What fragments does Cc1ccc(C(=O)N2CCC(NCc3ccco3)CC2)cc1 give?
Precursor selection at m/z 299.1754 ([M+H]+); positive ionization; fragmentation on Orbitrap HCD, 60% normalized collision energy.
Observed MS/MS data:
> 30 %:
81.0331
5–30 %:
53.0383,119.0487
≤ 5 %:
91.0538,109.0643
